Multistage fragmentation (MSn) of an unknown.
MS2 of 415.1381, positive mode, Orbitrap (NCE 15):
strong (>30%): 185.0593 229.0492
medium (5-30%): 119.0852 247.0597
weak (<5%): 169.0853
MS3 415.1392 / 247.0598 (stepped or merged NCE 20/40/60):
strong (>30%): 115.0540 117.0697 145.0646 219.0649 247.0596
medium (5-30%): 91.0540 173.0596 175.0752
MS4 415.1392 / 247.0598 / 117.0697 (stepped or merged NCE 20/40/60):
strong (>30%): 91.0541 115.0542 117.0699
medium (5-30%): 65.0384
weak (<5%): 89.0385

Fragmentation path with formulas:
C22H23O8+, minus C9H12O3 gives C13H11O5+
{"adduct": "[M+H]+", "formula": "C22H22O8", "np_class": "Shikimates and Phenylpropanoids; Lignans; Arylnaphthalene and aryltetralin lignans", "name": "(-)-epipodophyllotoxin", "smiles": "COc1cc(C2c3cc4c(cc3C(O)C3COC(=O)C23)OCO4)cc(OC)c1OC", "reported_from": "Sinopodophyllum hexandrum, Podophyllum peltatum, Dysosma pleiantha, among others"}
